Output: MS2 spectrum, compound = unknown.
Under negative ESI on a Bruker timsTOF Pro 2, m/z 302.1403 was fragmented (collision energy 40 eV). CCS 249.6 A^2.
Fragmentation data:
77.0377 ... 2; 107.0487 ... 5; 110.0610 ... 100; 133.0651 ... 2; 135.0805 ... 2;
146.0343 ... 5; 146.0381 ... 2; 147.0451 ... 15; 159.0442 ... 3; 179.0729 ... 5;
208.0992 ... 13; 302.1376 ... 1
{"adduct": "[M-H]-", "formula": "C17H21NO4", "smiles": "c1(CC(CNC(=O)C2CC=CC2)C(=O)O)ccccc1OC"}
